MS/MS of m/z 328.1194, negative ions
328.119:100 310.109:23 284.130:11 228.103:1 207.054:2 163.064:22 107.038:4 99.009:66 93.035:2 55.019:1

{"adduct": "[M-H]-", "formula": "C18H19NO5", "fragments": "310.109 C18H16NO4-; 284.130 C17H18NO3-; 163.064 C9H9NO2-; 107.038 C6H5NO-; 99.009 C4H3O3-", "smiles": "O=C(O)CCC(=O)Nc1ccc(OCCOc2ccccc2)cc1", "name": "4-oxo-4-[4-(2-phenoxyethoxy)anilino]butanoic acid", "instrument": "Orbitrap ID-X", "collision_energy": "NCE 20"}
